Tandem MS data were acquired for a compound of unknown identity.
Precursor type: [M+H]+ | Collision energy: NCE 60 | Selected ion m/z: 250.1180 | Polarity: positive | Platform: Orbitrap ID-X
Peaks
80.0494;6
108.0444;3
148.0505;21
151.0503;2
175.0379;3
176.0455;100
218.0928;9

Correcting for [M+H]+, the parent compound comes out at 250.1180 - 1.0073 = 249.1107 Da.
Within 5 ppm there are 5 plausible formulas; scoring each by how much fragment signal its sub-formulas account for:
C7H16ClN7O +1.0 ppm, 78%
C12H15N3O3 -2.5 ppm, 100%
C7H15F4N3O2 +2.7 ppm, 72%
Taking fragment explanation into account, C12H15N3O3 ranks highest (-2.5 ppm; RDBE 7).
Breaking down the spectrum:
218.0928 C11H12N3O2+, loss of methanol (CH4O)
176.0455 C8H6N3O2+, loss of C4H10O
148.0505 C7H6N3O+, loss of C5H10O2
This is Oxibendazole (C12H15N3O3): CCCOc1ccc2nc(NC(=O)OC)[nH]c2c1
